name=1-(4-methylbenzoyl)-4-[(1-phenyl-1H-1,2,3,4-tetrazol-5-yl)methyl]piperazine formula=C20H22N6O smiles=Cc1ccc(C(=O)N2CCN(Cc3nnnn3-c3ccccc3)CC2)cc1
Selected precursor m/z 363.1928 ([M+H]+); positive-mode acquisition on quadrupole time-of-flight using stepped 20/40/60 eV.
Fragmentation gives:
91.055 <26%> (C7H7+) | 119.050 <92%> (C8H7O+) | 162.092 <5%> (C10H12NO+) | 217.135 <100%> (C13H17N2O+)
Collision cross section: 193.4
